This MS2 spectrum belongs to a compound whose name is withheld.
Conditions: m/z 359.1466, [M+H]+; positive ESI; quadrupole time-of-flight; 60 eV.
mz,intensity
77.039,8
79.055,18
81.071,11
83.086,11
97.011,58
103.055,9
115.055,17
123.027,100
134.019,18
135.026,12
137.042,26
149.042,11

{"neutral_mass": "358.1385", "precursor_ion": "C16H27N2O3S2+", "fragments": "137.042 C8H9S+, 123.027 C7H7S+, 97.011 C5H5S+", "formula": "C16H26N2O3S2", "rdbe": "5", "smiles": "OCC1CN(S(=O)(=O)N(C)C2CCCCC2)CC1c1ccsc1"}
